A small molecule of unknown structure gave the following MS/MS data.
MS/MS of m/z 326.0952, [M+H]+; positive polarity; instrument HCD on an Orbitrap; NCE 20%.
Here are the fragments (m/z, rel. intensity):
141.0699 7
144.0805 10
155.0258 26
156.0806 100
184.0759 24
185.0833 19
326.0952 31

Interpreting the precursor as [M+H]+ gives M = 326.0952 - 1.0073, i.e. 325.0879 Da.
Searched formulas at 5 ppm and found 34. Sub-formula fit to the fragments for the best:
C12H16ClN7S +0.9 ppm, 100%
C14H13F2N3O4 +1.6 ppm, 100%
C19H16ClNO2 +3.0 ppm, 100%
The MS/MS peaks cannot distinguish C19H16ClNO2 from C12H16ClN7S. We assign C19H16ClNO2 (+3.0 ppm error, RDBE 12).
Consistent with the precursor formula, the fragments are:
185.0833 C12H11NO+, loss of C7H6ClO
184.0759 C12H10NO+, loss of C7H7ClO
156.0806 C11H10N+, loss of C8H7ClO2
155.0258 C8H8ClO+, loss of C11H9NO
144.0805 C10H10N+, loss of C9H7ClO2
Each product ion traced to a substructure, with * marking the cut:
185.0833 *CC(=O)Nc1cccc2ccccc12
184.0759 *CC(=O)Nc1cccc2ccccc12
155.0258 *COc1ccc(Cl)c(C)c1
144.0805 *Nc1cccc2ccccc12
Conclusion: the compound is Cc1cc(OCC(=O)Nc2cccc3ccccc23)ccc1Cl, formula C19H16ClNO2.
